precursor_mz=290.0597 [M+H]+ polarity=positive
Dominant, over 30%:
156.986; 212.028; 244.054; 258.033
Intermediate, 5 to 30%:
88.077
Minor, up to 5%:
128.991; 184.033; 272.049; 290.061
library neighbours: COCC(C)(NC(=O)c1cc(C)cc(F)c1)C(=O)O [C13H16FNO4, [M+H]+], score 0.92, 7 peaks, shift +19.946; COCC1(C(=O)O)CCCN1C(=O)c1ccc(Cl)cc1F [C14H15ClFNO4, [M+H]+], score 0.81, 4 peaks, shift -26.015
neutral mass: 289.0517
formula: C12H13ClFNO4
rdbe: 6
groups: carboxylic acid; amide; methoxy; benzene ring; aryl fluoride; aryl chloride
smiles: COCC(C)(NC(=O)c1ccc(Cl)c(F)c1)C(=O)O
instrument: Bruker timsTOF Pro 2
collision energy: 20 eV
ccs: 160.8
